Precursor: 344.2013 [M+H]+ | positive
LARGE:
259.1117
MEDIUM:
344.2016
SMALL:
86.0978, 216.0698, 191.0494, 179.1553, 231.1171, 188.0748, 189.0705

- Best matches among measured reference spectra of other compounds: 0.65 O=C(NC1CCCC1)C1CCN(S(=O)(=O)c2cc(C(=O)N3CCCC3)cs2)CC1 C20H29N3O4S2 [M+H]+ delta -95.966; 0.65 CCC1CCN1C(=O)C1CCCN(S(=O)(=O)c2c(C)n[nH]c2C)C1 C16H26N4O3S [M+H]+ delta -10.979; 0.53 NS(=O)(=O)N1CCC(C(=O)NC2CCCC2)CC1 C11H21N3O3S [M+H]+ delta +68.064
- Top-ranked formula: C16H29N3O3S
- Which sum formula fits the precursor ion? C16H30N3O3S+
- Which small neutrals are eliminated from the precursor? C5H11N (piperidine) to 259.1117
- What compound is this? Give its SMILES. C=CCC(C)NC(=O)C1CCN(S(=O)(=O)N2CCCCC2)CC1
- Which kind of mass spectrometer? Bruker timsTOF Pro 2
- Collision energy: 20 eV
- Collision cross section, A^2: 178.5
